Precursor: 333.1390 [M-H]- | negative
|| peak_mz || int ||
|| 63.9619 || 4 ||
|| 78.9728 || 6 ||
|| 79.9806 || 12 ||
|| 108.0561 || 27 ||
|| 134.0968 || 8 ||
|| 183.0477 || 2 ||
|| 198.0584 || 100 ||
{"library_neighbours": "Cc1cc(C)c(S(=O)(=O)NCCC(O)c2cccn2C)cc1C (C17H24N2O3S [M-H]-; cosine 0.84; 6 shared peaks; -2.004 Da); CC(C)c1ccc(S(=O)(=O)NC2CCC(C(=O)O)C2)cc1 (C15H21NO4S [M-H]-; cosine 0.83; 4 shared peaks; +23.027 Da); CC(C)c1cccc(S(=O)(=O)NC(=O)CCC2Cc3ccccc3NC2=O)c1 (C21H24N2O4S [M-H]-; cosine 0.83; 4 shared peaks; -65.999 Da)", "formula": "C16H22N4O2S", "fragments": "108.0561 C5H6N3-, 79.9806 H2NO2S-, 78.9728 HNO2S-, 63.9619 O2S-", "smiles": "Cc1ccc(NCCNS(=O)(=O)c2cc(C)c(C)cc2C)nn1", "instrument": "Orbitrap ID-X", "collision_energy": "NCE 60%"}
